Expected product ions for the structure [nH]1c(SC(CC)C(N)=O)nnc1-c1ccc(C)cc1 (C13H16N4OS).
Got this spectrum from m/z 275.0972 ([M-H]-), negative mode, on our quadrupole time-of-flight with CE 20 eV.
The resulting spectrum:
     mass intensity annotation
=============================
 158.0729        14   C9H8N3-
 161.0312        17
 173.0833        16
 189.0365        86
 190.0441        68  C9H8N3S-
 230.0761        11 C12H12N3S-
 232.0917         8 C12H14N3S-
 258.0709        71 C13H12N3OS-
 275.0978       100 C13H15N4OS-
Ion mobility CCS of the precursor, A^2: 167.4
